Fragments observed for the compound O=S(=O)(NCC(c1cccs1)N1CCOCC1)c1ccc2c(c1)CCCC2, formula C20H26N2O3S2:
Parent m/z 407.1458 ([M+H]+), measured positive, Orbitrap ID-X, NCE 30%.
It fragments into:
88.076	16
124.021	19
125.029	100
140.016	7
149.096	4
159.092	9
195.047	31
320.077	30
